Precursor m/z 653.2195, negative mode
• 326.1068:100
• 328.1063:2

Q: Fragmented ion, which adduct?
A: [2M-H]-
Q: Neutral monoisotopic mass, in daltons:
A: 327.1140
Q: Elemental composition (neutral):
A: C15H21NO5S
Q: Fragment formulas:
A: 326.1068 C15H20NO5S-
Q: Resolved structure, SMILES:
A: COc1cc(C)cc(C)c1S(=O)(=O)N1CC(C)C(C(=O)O)C1
Q: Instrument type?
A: Bruker timsTOF Pro 2
Q: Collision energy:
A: 20 eV
Q: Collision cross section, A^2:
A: 234.2
